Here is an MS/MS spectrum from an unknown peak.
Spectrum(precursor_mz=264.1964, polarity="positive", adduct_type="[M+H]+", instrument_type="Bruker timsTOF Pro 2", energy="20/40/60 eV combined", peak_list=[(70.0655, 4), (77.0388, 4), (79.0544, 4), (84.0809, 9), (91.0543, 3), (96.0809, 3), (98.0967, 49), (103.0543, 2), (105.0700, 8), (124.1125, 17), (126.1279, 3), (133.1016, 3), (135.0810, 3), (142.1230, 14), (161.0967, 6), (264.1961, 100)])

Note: [M+H]+ assumed; M = 264.1964 - 1.0073 = 263.1891 Da.
Entry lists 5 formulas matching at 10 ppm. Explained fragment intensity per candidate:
C9H25N7S -0.3 ppm, 65%
C13H26FNO3 -2.1 ppm, 60%
C16H25NO2 +2.3 ppm, 100%
C9H22FN7O +8.1 ppm, 82%
Most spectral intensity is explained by C16H25NO2; it sits at +2.3 ppm with RDBE 5.
Breaking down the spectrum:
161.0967 C11H13O+, loss of C5H13NO
142.1230 C8H16NO+, loss of C8H10O
124.1125 C8H14N+, loss of C8H12O2
105.0700 C8H9+, loss of C8H17NO2
98.0967 C6H12N+, loss of C10H14O2
84.0809 C5H10N+, loss of C11H16O2; tetrahydropyridinium (piperidine type)
70.0655 C4H8N+, loss of C12H18O2
The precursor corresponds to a C16H25NO2 species with structure Cc1cc(C)cc(OCC(O)CN2CCCCC2)c1.
Stereochemistry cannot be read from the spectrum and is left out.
